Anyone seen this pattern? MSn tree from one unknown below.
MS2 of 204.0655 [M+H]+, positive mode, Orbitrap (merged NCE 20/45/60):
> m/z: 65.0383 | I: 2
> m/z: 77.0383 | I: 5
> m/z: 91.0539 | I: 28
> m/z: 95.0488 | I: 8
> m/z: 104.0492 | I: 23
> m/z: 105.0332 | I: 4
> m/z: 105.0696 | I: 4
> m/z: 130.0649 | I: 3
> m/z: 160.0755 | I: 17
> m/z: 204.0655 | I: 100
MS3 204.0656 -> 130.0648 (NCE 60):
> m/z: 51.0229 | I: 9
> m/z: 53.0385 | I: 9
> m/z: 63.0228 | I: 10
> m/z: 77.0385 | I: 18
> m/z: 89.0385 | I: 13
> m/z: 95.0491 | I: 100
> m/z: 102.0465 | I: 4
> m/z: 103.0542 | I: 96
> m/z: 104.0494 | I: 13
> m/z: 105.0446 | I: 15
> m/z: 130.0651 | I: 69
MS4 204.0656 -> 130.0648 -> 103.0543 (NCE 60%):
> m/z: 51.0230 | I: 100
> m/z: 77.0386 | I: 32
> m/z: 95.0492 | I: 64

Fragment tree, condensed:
C11H10NO3+ -(C2H2O3)-> C9H8N+ -(CHN)-> C8H7+
FORMULA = C11H9NO3
SMILES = n1c(-c2ccccc2)oc(C(=O)O)c1C
